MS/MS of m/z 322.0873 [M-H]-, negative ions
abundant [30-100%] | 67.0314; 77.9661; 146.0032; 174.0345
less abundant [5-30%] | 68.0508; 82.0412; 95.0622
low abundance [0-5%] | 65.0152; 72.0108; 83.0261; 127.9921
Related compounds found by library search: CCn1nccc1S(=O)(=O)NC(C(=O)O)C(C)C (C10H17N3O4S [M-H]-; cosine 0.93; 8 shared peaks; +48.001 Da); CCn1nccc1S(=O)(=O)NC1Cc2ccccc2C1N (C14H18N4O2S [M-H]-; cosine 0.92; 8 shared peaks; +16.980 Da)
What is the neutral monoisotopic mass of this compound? 323.0940
Candidate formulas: C14H17N3O4S (+1.9 ppm), C7H20ClFN5O4P (+6.3 ppm), C13H20F2NO2PS (+7.8 ppm), C8H17ClF3N5O3 (-8.1 ppm); 63 CHNOPSFCl formulas within 10 ppm
Give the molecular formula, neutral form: C14H17N3O4S
Which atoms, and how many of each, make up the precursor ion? C14H16N3O4S-
Which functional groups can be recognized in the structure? carboxylic acid; sulfonamide; benzene ring; pyrazole
What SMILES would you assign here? CCn1nccc1S(=O)(=O)NC(Cc1ccccc1)C(=O)O
MS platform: Bruker timsTOF Pro 2
Collision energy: 60 eV
Collision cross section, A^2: 168.3
